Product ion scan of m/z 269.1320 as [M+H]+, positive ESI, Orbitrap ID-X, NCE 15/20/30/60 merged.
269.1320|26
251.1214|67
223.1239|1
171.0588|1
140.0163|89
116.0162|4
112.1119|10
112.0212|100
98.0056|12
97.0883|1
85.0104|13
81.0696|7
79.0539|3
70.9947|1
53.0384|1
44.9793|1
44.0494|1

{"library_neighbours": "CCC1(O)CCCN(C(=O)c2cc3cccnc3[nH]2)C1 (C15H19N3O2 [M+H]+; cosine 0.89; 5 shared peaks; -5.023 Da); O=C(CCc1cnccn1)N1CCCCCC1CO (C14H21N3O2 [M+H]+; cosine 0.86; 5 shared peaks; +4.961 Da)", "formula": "C13H20N2O2S", "precursor_ion": "C13H21N2O2S+", "fragments": "251.1214 C13H19N2OS+; 140.0163 C6H6NOS+; 112.1119 C7H14N+; 112.0212 C5H6NS+; 98.0056 C4H4NS+", "neutral_losses": "H2O (water) to 251.1214", "groups": "amide; alcohol; thiazole", "smiles": "C(Cc1cscn1)C(=O)N(C)CC1(O)CCCC1"}
